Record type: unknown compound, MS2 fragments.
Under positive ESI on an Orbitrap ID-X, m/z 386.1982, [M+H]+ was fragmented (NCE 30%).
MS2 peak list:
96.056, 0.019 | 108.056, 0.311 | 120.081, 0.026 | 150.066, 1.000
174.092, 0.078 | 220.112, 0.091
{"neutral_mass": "385.1903", "formula": "C23H23N5O", "smiles": "O=C(CCNc1ncccn1)NCC(c1ccccc1)c1c[nH]c2ccccc12"}
